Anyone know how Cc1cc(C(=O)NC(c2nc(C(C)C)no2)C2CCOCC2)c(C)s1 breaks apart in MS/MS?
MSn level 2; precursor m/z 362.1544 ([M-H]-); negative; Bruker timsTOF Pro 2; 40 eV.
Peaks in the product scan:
<mz_array>276.071 276.067 266.086 259.112 259.107 250.090 250.086 248.073 230.066 213.060 182.074 182.068 177.109 164.017 154.032 138.066 137.036 111.027 108.047 104.050</mz_array>
<intensity_array>0.19 0.08 0.05 0.06 0.14 0.05 0.04 0.24 0.09 0.06 0.13 0.17 0.05 1.00 0.31 0.08 0.06 0.49 0.04 0.05</intensity_array>
<ann>"" "" "" "" "" "C13H16NO2S-" "" "" "" "" "" "" "" "C8H6NOS-" "C7H8NOS-" "C6H8N3O-" "" "C6H7S-" "" "C7H6N-"</ann>
CCS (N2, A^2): 197.0
